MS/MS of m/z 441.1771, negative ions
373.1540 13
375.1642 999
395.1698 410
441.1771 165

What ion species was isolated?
[M+HCOO]-
Which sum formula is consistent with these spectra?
C19H23F3N4O2
SMILES:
CC(=O)NC1CN(Cc2cccc(OCC(F)(F)F)c2)CC1c1nccn1C
Which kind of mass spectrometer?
Bruker timsTOF Pro 2
Collision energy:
20 eV
Collision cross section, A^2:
199.8
